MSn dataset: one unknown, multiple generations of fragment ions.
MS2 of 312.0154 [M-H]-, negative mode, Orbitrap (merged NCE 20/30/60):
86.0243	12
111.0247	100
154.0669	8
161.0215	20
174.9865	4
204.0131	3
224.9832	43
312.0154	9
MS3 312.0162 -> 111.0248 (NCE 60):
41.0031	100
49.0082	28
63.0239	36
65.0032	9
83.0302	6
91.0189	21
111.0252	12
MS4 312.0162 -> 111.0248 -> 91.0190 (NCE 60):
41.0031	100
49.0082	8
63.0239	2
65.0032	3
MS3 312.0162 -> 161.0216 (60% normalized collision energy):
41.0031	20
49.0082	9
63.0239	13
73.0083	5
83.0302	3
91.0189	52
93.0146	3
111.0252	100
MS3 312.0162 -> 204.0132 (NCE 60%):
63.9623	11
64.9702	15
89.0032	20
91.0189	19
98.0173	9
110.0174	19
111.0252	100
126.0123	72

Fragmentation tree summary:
C10H9F3NO5S- -(C4H5F2NO4S)-> C6H4FO- -(FH)-> C6H3O-
C10H9F3NO5S- -(C3H5NO4S)-> C7H4F3O-
C10H9F3NO5S- -(C3H2F2O2)-> C7H7FNO3S-
formula	C10H10F3NO5S
smiles	CN(CC(=O)O)S(=O)(=O)c1cc(F)ccc1OC(F)F
